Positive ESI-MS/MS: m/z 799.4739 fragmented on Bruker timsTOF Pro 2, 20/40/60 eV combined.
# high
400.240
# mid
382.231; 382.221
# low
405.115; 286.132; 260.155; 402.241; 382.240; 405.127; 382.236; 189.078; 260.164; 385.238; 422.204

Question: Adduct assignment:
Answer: [2M+H]+
Question: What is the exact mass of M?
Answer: 399.2322
Question: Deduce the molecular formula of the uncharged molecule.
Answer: C23H30FN3O2
Question: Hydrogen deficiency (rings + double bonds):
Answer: 10
Question: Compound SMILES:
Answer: CC1(C)Cc2c(cnn2-c2ccc(F)cc2)CN(C(=O)CC2CCCCC2O)C1
